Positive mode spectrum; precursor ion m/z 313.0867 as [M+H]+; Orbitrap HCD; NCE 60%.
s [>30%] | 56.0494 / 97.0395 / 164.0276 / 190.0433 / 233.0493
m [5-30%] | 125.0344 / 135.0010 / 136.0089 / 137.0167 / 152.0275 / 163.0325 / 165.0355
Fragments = 233.0493 C10H9N4OS+; 190.0433 C9H8N3S+; 164.0276 C7H6N3S+; 97.0395 C4H5N2O+; 56.0494 C3H6N+
Formula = C14H12N6OS
Groups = amide; aniline nitrogen; thiophene; pyrimidine
Smiles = s1ccc2ncnc(N3CC(NC(=O)c4cnccn4)C3)c12
